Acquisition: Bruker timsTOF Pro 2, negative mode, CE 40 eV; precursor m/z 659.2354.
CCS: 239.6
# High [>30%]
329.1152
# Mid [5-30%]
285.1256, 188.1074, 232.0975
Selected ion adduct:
[2M-H]-
MONOISOTOPIC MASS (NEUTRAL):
330.1216
Molecular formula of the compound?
C17H18N2O5
Substructures:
carboxylic acid; amide; imide; benzene ring; pyrrolidine
Top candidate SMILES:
O=C1CC(Cc2ccc(C(=O)N3CCCC3C(=O)O)cc2)C(=O)N1
